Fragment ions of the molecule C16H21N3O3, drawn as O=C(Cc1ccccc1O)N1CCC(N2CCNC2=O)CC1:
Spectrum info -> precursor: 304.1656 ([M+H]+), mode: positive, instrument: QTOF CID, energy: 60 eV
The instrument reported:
|| m/z (Th) || I || Annotation ||
|| 77.0387 || 63 || C6H5+ ||
|| 79.0545 || 35 || C6H7+ ||
|| 82.0658 || 3 || C5H8N+ ||
|| 84.0809 || 22 || C5H10N+ ||
|| 87.0555 || 6 || C3H7N2O+ ||
|| 107.0499 || 100 || C7H7O+ ||
|| 125.0716 || 7 || C6H9N2O+ ||
CCS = 166.9
